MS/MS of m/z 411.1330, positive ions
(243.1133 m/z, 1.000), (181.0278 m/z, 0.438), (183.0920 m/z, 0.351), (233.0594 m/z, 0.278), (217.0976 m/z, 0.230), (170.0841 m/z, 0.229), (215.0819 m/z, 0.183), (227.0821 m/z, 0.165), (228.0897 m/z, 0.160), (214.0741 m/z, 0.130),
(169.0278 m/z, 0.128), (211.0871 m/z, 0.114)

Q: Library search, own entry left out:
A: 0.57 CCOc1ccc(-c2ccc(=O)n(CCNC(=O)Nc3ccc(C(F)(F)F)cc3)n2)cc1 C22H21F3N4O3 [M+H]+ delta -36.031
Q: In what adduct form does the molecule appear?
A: [M+H]+
Q: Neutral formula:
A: C20H19ClN6O2
Q: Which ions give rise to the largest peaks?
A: 243.1133 C14H15N2O2+; 183.0920 C12H11N2+; 181.0278 C7H6ClN4+
Q: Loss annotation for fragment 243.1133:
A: C6H5ClN4
Q: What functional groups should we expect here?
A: ester, methoxy, benzene ring, piperidine, imidazole, pyrimidine, aryl chloride
Q: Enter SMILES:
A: c1cc2nc(C3CCN(c4ncnc5[nH]cc(Cl)c45)CC3)[nH]c2cc1C(=O)OC
Q: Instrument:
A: Orbitrap ID-X
Q: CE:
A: NCE 60
